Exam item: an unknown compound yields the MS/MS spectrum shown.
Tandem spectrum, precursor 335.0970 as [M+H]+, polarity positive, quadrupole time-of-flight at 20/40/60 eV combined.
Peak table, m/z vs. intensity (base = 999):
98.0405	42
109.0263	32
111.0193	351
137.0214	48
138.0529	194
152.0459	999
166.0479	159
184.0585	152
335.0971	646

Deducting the [M+H]+ adduct from the precursor gives 335.0970 - 1.0073 = 334.0897 Da.
91 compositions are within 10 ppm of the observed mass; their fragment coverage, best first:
C15H15FN4O2S -0.8 ppm, 100%
C12H13F3N4O4 +2.5 ppm, 100%
C12H16F2N4O3S -4.2 ppm, 100%
C9H15ClN8O4 -2.3 ppm, 98%
C10H10N10O4 +3.2 ppm, 98%
The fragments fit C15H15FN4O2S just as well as C12H13F3N4O4, but the true formula is C12H13F3N4O4 (+2.5 ppm, RDBE 7).
Fragment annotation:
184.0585 C6H9F3NO2+, loss of C6H5N3O2
166.0479 C6H7F3NO+, loss of C6H7N3O3
152.0459 C6H6N3O2+, loss of C6H8F3NO2
138.0529 C5H7F3N+, loss of C7H7N3O4
137.0214 C5H4F3O+, loss of C7H10N4O3
111.0193 C4H3N2O2+, loss of C8H11F3N2O2
109.0263 C4H4F3+, loss of C8H10N4O4
What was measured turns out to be COc1cc(NC(=O)N2CC(C(=O)O)C(C(F)(F)F)C2)ncn1, i.e. C12H13F3N4O4.
